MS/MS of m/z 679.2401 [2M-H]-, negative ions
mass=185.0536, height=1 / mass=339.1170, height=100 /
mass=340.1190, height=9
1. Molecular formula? C16H18F2N2O4
2. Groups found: carboxylic acid; amide; benzene ring; aryl fluoride
3. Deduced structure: CC(=O)Nc1cc(NC(=O)CC2(C(=O)O)CCCC2)c(F)cc1F
4. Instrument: Bruker timsTOF Pro 2
5. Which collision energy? 20 eV
6. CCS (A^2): 237.3
